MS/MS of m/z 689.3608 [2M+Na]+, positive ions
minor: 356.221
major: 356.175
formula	C18H24FN3O2
instrument	Bruker timsTOF Pro 2
collision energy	40 eV
ccs	250.5
